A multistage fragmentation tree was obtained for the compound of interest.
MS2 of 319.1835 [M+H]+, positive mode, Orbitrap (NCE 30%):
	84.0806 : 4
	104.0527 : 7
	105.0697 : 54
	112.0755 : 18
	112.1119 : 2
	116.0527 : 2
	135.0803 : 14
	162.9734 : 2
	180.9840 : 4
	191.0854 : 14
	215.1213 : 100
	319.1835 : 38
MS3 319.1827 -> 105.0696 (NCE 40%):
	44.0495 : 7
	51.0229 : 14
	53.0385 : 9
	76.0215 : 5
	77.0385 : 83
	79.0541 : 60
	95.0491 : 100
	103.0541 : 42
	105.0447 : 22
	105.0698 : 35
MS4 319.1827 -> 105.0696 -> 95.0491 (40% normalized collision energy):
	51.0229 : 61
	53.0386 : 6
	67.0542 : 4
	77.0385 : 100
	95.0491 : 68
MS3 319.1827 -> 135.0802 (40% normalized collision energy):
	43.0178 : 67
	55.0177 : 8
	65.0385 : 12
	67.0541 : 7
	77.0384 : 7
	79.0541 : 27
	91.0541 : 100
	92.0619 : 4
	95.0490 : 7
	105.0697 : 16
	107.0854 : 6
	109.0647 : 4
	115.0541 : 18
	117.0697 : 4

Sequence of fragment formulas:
C18H27N2OS+ -(C10H18N2OS)-> C8H9+
C18H27N2OS+ -(C9H16N2S)-> C9H11O+
Chemical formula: C18H26N2OS. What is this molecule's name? 4-[1-(1-phenylethyl)piperidine-3-carbonyl]thiomorpholine. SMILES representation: CC(c1ccccc1)N1CCCC(C(=O)N2CCSCC2)C1.
